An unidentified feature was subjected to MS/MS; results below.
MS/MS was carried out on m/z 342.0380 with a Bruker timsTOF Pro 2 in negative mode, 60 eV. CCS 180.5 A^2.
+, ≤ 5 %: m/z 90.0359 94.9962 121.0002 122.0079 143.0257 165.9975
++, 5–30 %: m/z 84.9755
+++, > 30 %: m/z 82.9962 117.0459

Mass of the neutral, [M-H]- basis: 342.0380 + 1.0073 = 343.0453 Da
Formula: C16H13N3O2S2, +1.0 ppm, RDBE 12 (one of 110 candidates at 10 ppm).
Top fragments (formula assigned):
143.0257 C8H3N2O-, loss of C8H9NOS2
117.0459 C7H5N2-, loss of C9H7NO2S2
94.9962 C5H3S-, loss of C11H9N3O2S
84.9755 C3HOS-, loss of C13H11N3OS
82.9962 C4H3S-, loss of C12H9N3O2S
Final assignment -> N-(4-cyanophenyl)-3-(thiophene-2-carbonyl)-1,3-thiazolidine-4-carboxamide, C16H13N3O2S2, N#Cc1ccc(NC(=O)C2CSCN2C(=O)c2cccs2)cc1
